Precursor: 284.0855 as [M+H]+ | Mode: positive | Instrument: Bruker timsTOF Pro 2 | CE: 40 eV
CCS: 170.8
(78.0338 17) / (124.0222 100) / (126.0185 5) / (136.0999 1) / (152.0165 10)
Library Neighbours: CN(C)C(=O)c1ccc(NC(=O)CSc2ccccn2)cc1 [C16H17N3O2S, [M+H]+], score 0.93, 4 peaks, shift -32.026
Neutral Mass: 283.0779
Formula: C15H13N3OS
Fragments: 152.0165 C7H6NOS+, 124.0222 C6H6NS+, 78.0338 C5H4N+
Smiles: N#CCc1ccc(NC(=O)CSc2ccccn2)cc1
